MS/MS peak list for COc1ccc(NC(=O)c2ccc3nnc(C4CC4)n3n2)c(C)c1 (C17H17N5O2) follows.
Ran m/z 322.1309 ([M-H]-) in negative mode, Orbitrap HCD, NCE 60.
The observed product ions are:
159.067 100
93.034 19
132.056 14
64.019 10
